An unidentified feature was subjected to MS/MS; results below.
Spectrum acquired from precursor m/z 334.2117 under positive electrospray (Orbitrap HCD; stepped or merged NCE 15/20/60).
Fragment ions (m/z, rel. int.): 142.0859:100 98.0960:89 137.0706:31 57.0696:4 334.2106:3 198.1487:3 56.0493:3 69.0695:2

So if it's [M+H]+, the molecule itself is 334.2117 - 1.0073 = 333.2044 Da.
Formula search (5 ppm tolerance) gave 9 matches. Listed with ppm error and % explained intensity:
C12H28N7O2P +0.6 ppm, 100%
C11H24FN9O2 +2.2 ppm, 100%
C18H27N3O3 -2.5 ppm, 100%
C11H27N9OS -4.5 ppm, 100%
Tie-break: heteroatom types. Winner C18H27N3O3 (-2.5 ppm, RDBE 7); runner-up C12H28N7O2P needs more element kinds.
Main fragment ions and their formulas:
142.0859 C7H12NO2+, loss of C11H16N2O
137.0706 C7H9N2O+, loss of C11H19NO2
98.0960 C6H12N+, loss of C12H16N2O3
57.0696 C4H9+, loss of C14H19N3O3; butyl cation
The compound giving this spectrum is tert-butyl 4-({5H,6H,7H-cyclopenta[c]pyridazin-3-yloxy}methyl)piperidine-1-carboxylate, C18H27N3O3, SMILES CC(C)(C)OC(=O)N1CCC(COc2cc3c(nn2)CCC3)CC1.
